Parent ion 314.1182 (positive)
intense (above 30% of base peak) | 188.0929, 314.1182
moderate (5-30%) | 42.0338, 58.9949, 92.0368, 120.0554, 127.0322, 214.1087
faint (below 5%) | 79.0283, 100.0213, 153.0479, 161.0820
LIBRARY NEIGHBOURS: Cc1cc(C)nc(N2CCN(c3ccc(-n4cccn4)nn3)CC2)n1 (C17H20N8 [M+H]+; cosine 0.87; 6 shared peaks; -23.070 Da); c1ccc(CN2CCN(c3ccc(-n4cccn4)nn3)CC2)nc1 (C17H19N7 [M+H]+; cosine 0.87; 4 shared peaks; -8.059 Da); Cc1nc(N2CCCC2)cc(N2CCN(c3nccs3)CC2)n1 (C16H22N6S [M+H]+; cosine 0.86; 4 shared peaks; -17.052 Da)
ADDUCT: [M+H]+
FORMULA: C14H15N7S
FRAGMENTS: 214.1087 C11H12N5+, 188.0929 C9H10N5+, 161.0820 C8H9N4+, 153.0479 C7H9N2S+, 127.0322 C5H7N2S+, 120.0554 C6H6N3+, 92.0368 C5H4N2+, 42.0338 C2H4N+
SMILES: c1cnn(-c2ccc(N3CCN(c4nccs4)CC3)nn2)c1
INSTRUMENT: Orbitrap ID-X, MSn scans merged into one pseudo-MS2
COLLISION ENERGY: stepped or merged NCE 20/40/45/60
